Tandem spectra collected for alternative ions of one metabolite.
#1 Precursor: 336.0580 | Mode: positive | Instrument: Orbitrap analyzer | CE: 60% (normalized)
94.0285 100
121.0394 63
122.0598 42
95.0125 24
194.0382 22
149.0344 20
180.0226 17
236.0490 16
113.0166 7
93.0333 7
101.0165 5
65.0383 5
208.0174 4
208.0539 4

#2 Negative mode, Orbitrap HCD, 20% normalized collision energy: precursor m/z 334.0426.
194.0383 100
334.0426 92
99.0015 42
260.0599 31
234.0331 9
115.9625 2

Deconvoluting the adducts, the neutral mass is 335.0507 from 336.0580 as [M+H]+; 335.0499 from 334.0426 as [M-H]-.
Question: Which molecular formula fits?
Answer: C13H13N5O2S2
Question: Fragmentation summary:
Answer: from the [M+H]+ precursor, 236.0490 C10H10N3O2S+; 194.0382 C8H8N3OS+; 180.0226 C7H6N3OS+; 113.0166 C4H5N2S+; 101.0165 C3H5N2S+
Question: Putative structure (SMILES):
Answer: CCn1c(SCC(=O)Nc2nccs2)nnc1-c1ccco1
Question: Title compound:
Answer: 2-{[4-ethyl-5-(furan-2-yl)-4H-1,2,4-triazol-3-yl]sulfanyl}-N-(1,3-thiazol-2-yl)acetamide
